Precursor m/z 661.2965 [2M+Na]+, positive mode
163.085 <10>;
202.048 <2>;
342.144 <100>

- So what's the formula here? C16H21N3O4
- State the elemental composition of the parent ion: C32H42N6NaO8+
- Proposed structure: CCC(CC)C(=O)Nc1nonc1-c1ccc(OC)c(OC)c1
- MS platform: Bruker timsTOF Pro 2
- CE: stepped 20/40/60 eV
- CCS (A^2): 272.9
